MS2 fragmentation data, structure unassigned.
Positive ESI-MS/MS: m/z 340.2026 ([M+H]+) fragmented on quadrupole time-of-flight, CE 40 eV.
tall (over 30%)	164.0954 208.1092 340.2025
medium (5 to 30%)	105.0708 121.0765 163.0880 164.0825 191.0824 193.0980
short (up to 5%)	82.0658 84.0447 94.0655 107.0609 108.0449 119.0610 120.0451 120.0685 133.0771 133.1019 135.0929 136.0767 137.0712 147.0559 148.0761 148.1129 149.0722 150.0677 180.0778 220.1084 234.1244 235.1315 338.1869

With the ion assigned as [M+H]+, the free molecule has mass 340.2026 - 1.0073 = 339.1953.
Taking C20H25N3O2 from the 29 candidates at 10 ppm (+1.9 ppm error, RDBE 10).
Observed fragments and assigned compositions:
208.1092 C10H14N3O2+, loss of C10H12
193.0980 C10H13N2O2+, loss of C10H13N
191.0824 C10H11N2O2+, loss of C10H15N
164.0954 C9H12N2O+, loss of C11H14NO
164.0825 C8H10N3O+, loss of C12H16O
163.0880 C9H11N2O+, loss of C11H15NO
105.0708 C8H9+, loss of C12H17N3O2
Proposed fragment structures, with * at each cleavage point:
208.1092 *NC(=O)c1cncc(N2CCOCC2)c1
193.0980 *C(=O)c1cncc(N2CCOCC2)c1
191.0824 *C(=O)c1cncc(N2CCOCC2)c1
164.0954 *c1cncc(N2CCOCC2)c1
The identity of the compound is C1COCCN1c1cncc(C(=O)NC(C)Cc2ccccc2C)c1, formula C20H25N3O2.
